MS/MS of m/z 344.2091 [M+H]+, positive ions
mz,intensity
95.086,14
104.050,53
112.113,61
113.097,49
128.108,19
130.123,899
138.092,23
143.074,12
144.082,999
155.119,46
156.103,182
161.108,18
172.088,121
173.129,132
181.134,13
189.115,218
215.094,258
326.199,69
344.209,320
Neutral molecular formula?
C18H25N5O2
How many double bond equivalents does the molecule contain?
9
Substructures:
alcohol; urea; benzene ring; pyrrolidine
Assigned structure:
CCC1(CO)CCCN1C(=O)NC(C)c1cn(-c2ccccc2)nn1
MS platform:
Bruker timsTOF Pro 2
CE:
20 eV
Collision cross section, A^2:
185.9
